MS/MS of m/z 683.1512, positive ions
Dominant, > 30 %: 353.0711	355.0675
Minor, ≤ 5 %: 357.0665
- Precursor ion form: [2M+Na]+
- Elemental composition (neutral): C14H19ClN2O3S
- MS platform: Bruker timsTOF Pro 2
- Energy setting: 20 eV
- CCS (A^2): 250.4
